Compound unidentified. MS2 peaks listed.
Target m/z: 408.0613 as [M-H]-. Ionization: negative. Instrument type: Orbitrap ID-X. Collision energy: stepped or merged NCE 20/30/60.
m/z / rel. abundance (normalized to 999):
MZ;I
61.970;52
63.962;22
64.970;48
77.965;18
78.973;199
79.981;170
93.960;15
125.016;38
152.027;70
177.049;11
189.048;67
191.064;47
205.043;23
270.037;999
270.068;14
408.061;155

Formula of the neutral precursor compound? C18H20ClN3O2S2. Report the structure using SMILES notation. Cc1cc(-c2c(C)sc(C)c2S(=O)(=O)NCCc2ccc(Cl)cc2)n[nH]1. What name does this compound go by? N-[2-(4-CHLOROPHENYL)ETHYL]-2,5-DIMETHYL-4-(3-METHYL-1H-PYRAZOL-5-YL)THIOPHENE-3-SULFONAMIDE.
